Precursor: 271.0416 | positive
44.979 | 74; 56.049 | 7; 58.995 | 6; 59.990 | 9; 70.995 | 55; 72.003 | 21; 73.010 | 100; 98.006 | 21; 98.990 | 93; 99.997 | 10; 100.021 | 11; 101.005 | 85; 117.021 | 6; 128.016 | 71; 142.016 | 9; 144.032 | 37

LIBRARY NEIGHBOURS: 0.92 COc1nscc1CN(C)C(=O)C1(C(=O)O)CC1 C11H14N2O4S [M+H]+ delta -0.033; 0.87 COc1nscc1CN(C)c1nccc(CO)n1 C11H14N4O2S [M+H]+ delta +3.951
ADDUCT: [M+H]+
CANDIDATE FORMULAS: C10H11ClN4OS (+0.4 ppm), C9H13Cl2FN2O2 (+1.9 ppm), C13H12F2S2 (-1.9 ppm), C8H7FN6O2S (+3.0 ppm), C6H12FN4O3PS (-3.2 ppm); 18 CHNOPSFCl formulas within 5 ppm
FORMULA: C10H11ClN4OS
GROUPS: methoxy; pyrimidine; aryl chloride
SMILES: COc1nscc1CN(C)c1ncncc1Cl
INSTRUMENT: Orbitrap ID-X
COLLISION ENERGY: NCE 60
